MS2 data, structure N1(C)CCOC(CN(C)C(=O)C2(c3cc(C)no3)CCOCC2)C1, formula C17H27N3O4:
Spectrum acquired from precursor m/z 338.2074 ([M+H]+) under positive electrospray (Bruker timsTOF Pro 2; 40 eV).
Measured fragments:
> 30 %: 114.092, 136.076, 166.087. 5–30 %: 82.029, 83.049, 95.049, 108.081, 138.092, 145.134, 338.209. ≤ 5 %: 79.054, 81.070, 86.097, 88.076, 94.065, 100.076, 107.049, 112.076, 120.081, 122.060.
CCS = 179.4
